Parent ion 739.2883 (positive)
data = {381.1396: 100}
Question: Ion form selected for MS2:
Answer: [2M+Na]+
Question: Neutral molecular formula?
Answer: C20H20F2N2O2
Question: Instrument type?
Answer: Bruker timsTOF Pro 2
Question: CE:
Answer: stepped 20/40/60 eV
Question: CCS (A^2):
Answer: 260.1
